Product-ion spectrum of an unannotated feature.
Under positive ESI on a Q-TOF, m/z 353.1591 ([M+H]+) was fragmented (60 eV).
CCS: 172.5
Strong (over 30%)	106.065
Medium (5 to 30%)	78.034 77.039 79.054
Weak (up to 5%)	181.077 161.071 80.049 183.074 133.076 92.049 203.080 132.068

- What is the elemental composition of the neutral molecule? C17H19F3N4O
- SMILES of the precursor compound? CCc1cccnc1C(=O)N1CCCC(c2ncc(C(F)(F)F)[nH]2)C1
